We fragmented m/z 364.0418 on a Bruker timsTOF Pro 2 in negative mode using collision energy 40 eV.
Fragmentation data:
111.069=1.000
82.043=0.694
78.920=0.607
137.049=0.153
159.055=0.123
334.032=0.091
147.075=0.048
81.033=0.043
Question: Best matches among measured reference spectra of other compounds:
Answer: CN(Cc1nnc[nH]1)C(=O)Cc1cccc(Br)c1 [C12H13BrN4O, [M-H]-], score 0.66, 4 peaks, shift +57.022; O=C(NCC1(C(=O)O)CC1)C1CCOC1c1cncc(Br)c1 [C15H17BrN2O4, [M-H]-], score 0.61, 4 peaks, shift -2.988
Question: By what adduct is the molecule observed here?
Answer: [M-H]-
Question: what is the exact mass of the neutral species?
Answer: 365.0487
Question: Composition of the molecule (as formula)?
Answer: C14H16BrN5O2
Question: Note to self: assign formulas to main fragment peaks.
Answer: 334.032 C13H13BrN5O-, 159.055 C9H7N2O-, 111.069 C4H7N4-, 82.043 C3H4N3-, 81.033 C5H5O-, 78.920 Br-
Question: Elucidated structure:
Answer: O=C(NCCc1ncn[nH]1)C1CCOC1c1cncc(Br)c1
